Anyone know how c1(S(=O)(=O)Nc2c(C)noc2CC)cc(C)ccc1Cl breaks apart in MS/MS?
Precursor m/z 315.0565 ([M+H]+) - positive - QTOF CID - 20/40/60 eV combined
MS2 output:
{"mz_array": [89.0393,99.0002,100.0763,109.0113,125.0162,126.0795,144.9883,153.0225,172.9832,188.9782,315.0572],
 "intensity_array": [32,20,9,14,100,46,10,16,87,22,9],
 "ion": ["C7H5+","","","C6H5S+","","C6H10N2O+","C6H6ClS+","","C7H6ClOS+","C7H6ClO2S+","C13H16ClN2O3S+"]}
